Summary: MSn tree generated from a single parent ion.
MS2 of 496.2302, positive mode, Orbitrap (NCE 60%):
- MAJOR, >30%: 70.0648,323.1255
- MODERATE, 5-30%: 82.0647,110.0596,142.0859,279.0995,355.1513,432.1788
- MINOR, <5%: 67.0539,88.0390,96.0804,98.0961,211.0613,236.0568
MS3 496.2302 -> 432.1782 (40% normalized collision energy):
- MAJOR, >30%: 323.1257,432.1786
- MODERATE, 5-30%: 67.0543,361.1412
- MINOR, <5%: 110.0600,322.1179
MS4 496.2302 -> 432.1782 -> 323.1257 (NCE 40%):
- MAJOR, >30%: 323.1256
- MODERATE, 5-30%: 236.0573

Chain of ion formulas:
C24H30N7O5+ -(C2H8O2)-> C22H22N7O3+ -(C6H7NO)-> C16H15N6O2+
Which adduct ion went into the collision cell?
[M+H]+
Which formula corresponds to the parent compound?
C24H29N7O5
Which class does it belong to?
Benzene and substituted derivatives / Phenylcarbamic acid esters
Which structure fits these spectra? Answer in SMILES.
COC(=O)Nc1ccc(-c2nc(N3CCOCC3)c3cnn(C4CCN(C(=O)OC)CC4)c3n2)cc1
